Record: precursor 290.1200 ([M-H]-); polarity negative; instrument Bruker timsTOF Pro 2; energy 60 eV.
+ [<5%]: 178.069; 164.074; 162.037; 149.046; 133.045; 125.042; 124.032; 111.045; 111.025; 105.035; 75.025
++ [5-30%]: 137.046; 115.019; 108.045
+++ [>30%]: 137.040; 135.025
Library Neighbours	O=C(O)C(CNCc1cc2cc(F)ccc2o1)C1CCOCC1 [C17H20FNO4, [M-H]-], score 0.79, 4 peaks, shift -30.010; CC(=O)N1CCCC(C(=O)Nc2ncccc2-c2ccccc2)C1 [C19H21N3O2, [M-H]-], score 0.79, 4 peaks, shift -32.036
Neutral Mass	291.1271
Formula	C16H18FNO3
Groups	amide, alcohol, benzene ring, furan, aryl fluoride
Smiles	CC(NC(=O)C1CC(C)(O)C1)c1cc2cc(F)ccc2o1
